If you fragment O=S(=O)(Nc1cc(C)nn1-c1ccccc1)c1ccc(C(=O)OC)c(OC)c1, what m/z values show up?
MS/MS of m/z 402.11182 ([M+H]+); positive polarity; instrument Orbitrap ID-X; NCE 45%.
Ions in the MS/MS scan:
high at m/z 172.08719 / 173.09508.
mid at m/z 156.06834 / 155.06059.
low at m/z 145.07628 / 131.06059 / 130.06532.
